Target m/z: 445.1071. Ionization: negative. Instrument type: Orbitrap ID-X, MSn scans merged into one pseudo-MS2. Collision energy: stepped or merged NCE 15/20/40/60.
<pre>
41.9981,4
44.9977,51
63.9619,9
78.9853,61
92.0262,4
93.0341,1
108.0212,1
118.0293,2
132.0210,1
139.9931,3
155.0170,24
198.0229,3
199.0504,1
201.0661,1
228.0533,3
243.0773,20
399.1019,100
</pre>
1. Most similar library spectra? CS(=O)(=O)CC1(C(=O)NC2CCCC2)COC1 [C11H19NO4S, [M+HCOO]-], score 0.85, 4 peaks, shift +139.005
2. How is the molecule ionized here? [M+HCOO]-
3. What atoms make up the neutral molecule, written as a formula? C20H20N2O5S
4. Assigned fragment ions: 399.1019 C20H19N2O5S-, 155.0170 C7H7O2S-, 78.9853 CH3O2S-
5. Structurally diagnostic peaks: 41.9981 = cyanate
6. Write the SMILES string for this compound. COc1ccc(-c2nc(CCNC(=O)c3cccc(S(C)(=O)=O)c3)co2)cc1
